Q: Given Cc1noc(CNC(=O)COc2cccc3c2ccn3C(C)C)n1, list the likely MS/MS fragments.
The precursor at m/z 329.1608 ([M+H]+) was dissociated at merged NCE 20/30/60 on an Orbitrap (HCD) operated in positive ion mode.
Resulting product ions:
- 30-100%: 118.065 [C8H8N+], 188.107 [C12H14NO+], 216.102 [C13H14NO2+], 311.150 [C17H19N4O2+], 329.160 [C17H21N4O3+], 174.091 [C11H12NO+], 132.044 [C8H6NO+], 160.076 [C10H10NO+]
